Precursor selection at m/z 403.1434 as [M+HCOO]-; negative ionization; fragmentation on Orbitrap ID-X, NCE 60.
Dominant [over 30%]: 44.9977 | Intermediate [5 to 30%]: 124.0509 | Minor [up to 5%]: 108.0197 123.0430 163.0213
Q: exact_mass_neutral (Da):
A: 358.1463
Q: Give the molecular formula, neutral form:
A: C18H22N4O2S
Q: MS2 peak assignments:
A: 124.0509 C5H6N3O-
Q: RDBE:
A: 10
Q: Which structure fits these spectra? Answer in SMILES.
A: CCSc1ccccc1C(=O)N1CCC(n2cc(NC(C)=O)cn2)C1
